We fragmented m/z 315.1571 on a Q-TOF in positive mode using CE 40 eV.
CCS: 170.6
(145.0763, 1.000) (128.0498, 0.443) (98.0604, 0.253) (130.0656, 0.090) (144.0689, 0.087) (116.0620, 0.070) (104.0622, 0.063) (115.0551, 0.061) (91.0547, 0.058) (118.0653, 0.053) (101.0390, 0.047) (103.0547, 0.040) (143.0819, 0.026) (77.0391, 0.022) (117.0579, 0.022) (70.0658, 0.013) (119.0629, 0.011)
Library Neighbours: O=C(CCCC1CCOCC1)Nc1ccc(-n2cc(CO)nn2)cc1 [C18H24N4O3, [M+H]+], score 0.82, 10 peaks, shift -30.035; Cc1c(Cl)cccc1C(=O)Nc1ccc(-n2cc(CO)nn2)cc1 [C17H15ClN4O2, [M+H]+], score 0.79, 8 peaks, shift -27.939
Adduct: [M+H]+
Formula: C15H18N6O2
Fragments: 145.0763 C9H9N2+, 144.0689 C9H8N2+, 130.0656 C9H8N+, 128.0498 C9H6N+, 98.0604 C5H8NO+
Diagnostic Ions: 91.0547 = benzyl/tropylium, 77.0391 = phenyl
Smiles: CC(NC(=O)C1CCCC(=O)N1)c1ccc(-c2nn[nH]n2)cc1
